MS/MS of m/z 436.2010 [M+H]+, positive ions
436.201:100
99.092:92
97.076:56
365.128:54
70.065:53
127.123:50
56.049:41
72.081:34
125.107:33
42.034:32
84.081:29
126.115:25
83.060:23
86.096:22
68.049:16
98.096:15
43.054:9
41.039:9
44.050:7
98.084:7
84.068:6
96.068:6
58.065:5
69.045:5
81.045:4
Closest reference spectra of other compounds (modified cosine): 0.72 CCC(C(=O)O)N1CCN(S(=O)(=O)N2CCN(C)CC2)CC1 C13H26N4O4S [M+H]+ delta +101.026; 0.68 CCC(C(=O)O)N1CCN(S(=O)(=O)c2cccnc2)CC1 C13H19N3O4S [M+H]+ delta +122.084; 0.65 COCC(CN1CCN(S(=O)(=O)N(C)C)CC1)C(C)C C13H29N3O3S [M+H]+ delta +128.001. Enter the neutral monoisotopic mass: 435.1940. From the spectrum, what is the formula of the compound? C20H29N5O4S. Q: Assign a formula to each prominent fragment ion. 365.128 C16H21N4O4S+; 127.123 C7H15N2+; 99.092 C5H11N2+; 97.076 C5H9N2+; 70.065 C4H8N+. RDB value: 9. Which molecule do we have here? 1-({2-METHYL-5-[4-(PYRROLIDINE-1-CARBONYL)-1H-PYRAZOL-5-YL]FURAN-3-YL}SULFONYL)-4-PROPYLPIPERAZINE. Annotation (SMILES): CCCN1CCN(S(=O)(=O)c2cc(-c3[nH]ncc3C(=O)N3CCCC3)oc2C)CC1. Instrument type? Orbitrap ID-X, MSn scans merged into one pseudo-MS2. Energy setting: merged NCE 20/40/45/60.
